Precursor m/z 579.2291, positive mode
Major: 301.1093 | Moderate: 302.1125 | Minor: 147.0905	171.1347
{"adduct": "[2M+Na]+", "formula": "C13H18N4OS", "groups": "thiazole", "smiles": "Cc1nc(CNc2nnc(C3CCCCC3)o2)cs1", "instrument": "Bruker timsTOF Pro 2", "collision_energy": "20/40/60 eV combined", "ccs": "239.3"}
